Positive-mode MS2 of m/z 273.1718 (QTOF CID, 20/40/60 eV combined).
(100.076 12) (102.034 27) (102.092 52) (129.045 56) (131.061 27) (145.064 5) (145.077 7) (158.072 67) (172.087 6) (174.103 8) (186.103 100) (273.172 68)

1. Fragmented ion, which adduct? [M+H]+
2. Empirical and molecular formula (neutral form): C15H20N4O
3. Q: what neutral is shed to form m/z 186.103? C4H9NO
4. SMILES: c12ccccc1ncc(N1CCCN(CCO)CC1)n2
5. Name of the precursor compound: 2-[4-(quinoxalin-2-yl)-1,4-diazepan-1-yl]ethan-1-ol
